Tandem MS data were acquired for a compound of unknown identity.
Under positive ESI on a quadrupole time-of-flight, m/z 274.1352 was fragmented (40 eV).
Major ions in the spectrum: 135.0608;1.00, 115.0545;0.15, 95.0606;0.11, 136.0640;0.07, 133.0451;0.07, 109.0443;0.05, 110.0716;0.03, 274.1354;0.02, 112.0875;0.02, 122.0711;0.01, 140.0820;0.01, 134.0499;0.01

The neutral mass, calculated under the [M+H]+ assumption, is 274.1352 - 1.0073 = 273.1279 Da.
Accurate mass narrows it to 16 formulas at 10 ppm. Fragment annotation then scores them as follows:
C15H16FN3O +0.7 ppm, 99%
C12H17F2N3O2 -3.5 ppm, 86%
C8H13F2N9 +6.3 ppm, 99%
C10H19N5O2S +7.2 ppm, 90%
Peak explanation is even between C15H16FN3O and C8H13F2N9. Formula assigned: C15H16FN3O (+0.7 ppm, RDBE 9).
Can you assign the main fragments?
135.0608 C9H8F+, loss of C6H9N3O
133.0451 C9H6F+, loss of C6H11N3O
115.0545 C9H7+, loss of C6H10FN3O
110.0716 C5H8N3+, loss of C10H9FO
109.0443 C7H6F+, loss of C8H11N3O; fluorobenzyl
95.0606 C5H7N2+, loss of C10H10FNO
The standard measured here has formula C15H16FN3O and structure Cc1c(NC(=O)C2CCc3cc(F)ccc32)cnn1C.
